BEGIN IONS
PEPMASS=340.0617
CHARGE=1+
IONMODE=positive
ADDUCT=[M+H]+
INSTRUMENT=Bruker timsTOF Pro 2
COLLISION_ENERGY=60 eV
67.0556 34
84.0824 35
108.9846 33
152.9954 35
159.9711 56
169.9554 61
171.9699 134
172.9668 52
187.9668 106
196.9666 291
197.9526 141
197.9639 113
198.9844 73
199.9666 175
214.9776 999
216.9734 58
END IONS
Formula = C15H15Cl2N3O2
Smiles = O=C(Cn1cnc2c(Cl)cc(Cl)cc2c1=O)NC1CCCC1
